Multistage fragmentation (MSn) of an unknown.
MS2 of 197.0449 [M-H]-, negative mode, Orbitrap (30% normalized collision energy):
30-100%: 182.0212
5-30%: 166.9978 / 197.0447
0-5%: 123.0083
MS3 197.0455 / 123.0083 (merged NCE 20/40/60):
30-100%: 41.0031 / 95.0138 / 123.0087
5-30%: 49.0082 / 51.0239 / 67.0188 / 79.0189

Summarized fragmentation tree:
C9H9O5-, minus C3H6O2 gives C6H3O3-
Formula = C9H10O5
Class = Benzene and substituted derivatives
Np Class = Shikimates and Phenylpropanoids; Phenolic acids (C6-C1); Simple phenolic acids
Smiles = Oc1cc(C(=O)OC)cc(OC)c1O
Name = m3OMG
